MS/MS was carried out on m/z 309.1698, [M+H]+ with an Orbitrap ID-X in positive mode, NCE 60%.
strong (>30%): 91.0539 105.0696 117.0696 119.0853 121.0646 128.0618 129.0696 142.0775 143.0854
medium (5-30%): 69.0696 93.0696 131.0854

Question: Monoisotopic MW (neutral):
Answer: 308.1624
Question: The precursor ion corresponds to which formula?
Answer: C17H25O5+
Question: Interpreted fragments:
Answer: 143.0854 C11H11+; 129.0696 C10H9+; 128.0618 C10H8+; 105.0696 C8H9+; 91.0539 C7H7+
Question: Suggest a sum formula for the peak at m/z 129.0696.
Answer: C10H9+
Question: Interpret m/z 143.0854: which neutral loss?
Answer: C6H14O5
Question: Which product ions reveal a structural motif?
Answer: 69.0696 = prenyl cation
Question: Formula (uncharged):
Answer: C17H24O5
Question: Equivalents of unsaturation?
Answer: 6
Question: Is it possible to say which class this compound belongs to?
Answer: Prenol lipids / Terpene lactones
Question: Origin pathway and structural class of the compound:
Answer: Terpenoids > Sesquiterpenoids > Germacrane sesquiterpenoids
Question: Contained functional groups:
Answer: ester; lactone; alcohol
Question: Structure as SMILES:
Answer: C=C1C(=O)OC2CC(C)=C(C(C)CCCOC(C)=O)C(O)C12
Question: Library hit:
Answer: Inulicin
Question: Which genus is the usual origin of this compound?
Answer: Pentanema
